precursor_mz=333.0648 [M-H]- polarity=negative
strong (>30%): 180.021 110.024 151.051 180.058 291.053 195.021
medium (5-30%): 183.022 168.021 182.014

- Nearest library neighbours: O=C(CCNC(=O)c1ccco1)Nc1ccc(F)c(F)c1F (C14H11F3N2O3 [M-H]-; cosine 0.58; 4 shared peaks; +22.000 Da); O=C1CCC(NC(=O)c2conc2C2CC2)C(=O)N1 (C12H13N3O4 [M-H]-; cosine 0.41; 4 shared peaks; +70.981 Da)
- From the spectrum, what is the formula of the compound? C16H15ClN2O4
- Canonical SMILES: O=C(NCCN1Cc2cc(Cl)ccc2OCC1=O)c1ccoc1
- Instrument: Orbitrap ID-X
- Which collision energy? 30% (normalized)
